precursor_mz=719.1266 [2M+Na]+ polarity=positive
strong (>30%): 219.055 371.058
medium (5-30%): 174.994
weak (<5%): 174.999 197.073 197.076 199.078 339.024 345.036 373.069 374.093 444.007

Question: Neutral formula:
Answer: C15H13FN4O3S
Question: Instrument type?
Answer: Bruker timsTOF Pro 2
Question: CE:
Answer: 40 eV
Question: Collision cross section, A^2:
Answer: 240.0
